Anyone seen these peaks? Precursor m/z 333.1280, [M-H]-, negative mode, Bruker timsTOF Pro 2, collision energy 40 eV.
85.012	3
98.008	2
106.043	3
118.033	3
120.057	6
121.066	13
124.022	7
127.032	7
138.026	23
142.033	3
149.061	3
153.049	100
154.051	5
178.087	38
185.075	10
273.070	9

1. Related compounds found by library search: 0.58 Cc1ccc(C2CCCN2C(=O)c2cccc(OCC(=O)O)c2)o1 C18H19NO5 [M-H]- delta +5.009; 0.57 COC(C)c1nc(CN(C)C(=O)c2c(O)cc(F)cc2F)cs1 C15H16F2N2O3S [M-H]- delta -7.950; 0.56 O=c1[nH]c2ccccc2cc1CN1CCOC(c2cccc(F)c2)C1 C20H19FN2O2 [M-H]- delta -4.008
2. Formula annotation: C17H22N2O3S
3. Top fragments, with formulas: 273.070 C14H13N2O2S-, 185.075 C8H13N2OS-, 178.087 C10H12NO2-, 153.049 C7H9N2S-, 138.026 C6H6N2S-, 127.032 C5H7N2S-, 124.022 C6H6NS-, 121.066 C8H9O-
4. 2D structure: CCc1cccc(C(=O)N(C)Cc2csc(C(C)OC)n2)c1O
